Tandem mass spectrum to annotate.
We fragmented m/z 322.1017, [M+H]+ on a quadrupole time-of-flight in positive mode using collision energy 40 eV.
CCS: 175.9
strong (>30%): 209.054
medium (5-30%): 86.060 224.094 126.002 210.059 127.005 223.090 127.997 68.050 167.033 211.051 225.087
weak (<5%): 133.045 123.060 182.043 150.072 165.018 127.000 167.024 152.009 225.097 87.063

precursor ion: C15H17FN3O2S+
fragments: 209.054 C10H10FN2S+, 86.060 C4H8NO+, 68.050 C4H6N+
formula: C15H16FN3O2S
smiles: n1c(NC(=O)C2CC(O)CN2)sc(C)c1-c1ccc(F)cc1
